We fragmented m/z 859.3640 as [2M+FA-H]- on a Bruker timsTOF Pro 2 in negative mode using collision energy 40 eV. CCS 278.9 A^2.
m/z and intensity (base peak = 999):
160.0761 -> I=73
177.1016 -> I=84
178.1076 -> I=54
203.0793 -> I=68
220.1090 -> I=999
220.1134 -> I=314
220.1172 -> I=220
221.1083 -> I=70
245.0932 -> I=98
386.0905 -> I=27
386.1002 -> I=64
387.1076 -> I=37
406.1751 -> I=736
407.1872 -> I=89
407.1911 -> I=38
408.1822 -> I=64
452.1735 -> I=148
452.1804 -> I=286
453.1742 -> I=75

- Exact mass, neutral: 407.1821
- Formula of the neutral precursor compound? C21H24F3N3O2
- Structure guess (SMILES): CNC(=O)C(Cc1ccccc1)NC(=O)NC(C)Cc1ccc(C(F)(F)F)cc1
